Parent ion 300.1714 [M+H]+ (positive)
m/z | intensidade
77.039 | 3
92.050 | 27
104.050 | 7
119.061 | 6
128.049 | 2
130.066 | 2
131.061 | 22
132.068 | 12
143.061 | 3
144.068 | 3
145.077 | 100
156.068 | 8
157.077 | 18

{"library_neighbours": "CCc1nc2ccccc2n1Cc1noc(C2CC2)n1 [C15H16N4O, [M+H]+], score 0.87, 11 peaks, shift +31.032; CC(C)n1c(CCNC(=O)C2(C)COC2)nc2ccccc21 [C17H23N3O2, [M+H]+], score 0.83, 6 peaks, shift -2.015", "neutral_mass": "299.1634", "formula": "C17H21N3O2", "smiles": "COC1(CC(=O)N2CC(c3nc4ccccc4[nH]3)C2)CCC1", "instrument": "Bruker timsTOF Pro 2", "collision_energy": "60 eV", "ccs": "169.8"}
